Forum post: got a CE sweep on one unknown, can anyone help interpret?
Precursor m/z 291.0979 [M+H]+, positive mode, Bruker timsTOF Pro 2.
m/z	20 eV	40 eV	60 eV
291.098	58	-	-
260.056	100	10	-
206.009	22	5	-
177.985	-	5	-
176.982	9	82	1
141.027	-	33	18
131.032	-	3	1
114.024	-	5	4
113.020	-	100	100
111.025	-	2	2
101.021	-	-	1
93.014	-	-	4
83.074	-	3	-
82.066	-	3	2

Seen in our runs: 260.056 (C11H12F2NO2S+) tops the low-energy scan, 113.020 (C6H3F2+) tops the high-energy scan.
Fragments: 260.056 C11H12F2NO2S+, 206.009 C7H6F2NO2S+, 176.982 C6H3F2O2S+, 113.020 C6H3F2+
Formula: C12H16F2N2O2S
Smiles: c1cc(S(=O)(=O)N2CCCC(NC)C2)cc(F)c1F
